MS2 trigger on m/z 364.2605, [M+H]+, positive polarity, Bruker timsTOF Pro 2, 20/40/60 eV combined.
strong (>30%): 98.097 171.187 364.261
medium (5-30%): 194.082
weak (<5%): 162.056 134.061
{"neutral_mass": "363.2522", "precursor_ion": "C20H34N3O3+", "fragments": "194.082 C10H12NO3+, 171.187 C10H23N2+, 98.097 C6H12N+", "formula": "C20H33N3O3", "smiles": "CCc1[nH]c(C(=O)N2CCC(CN(C)C(C)C)CC2)c(C)c1C(=O)OC"}
